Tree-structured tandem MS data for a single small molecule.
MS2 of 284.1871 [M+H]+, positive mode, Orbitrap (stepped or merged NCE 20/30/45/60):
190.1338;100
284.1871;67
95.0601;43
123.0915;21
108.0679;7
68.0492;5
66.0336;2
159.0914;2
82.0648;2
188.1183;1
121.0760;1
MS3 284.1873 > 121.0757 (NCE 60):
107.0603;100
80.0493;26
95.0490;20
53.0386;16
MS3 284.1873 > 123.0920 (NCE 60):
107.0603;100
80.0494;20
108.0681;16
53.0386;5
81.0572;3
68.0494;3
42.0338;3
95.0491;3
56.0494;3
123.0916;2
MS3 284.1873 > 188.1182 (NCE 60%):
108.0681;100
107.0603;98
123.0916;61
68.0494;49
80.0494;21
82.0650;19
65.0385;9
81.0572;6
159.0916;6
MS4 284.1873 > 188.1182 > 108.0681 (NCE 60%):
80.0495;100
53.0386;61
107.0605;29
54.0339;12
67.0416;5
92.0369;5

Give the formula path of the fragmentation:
C16H22N5+ -(C9H13N3)-> C7H9N2+
C16H22N5+ -(C5H8N2)-> C11H14N3+ -(C5H6N)-> C6H8N2+
FORMULA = C16H21N5
SMILES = Cc1[nH]ncc1CN(C)c1nc(C2CC2)nc2c1CCC2
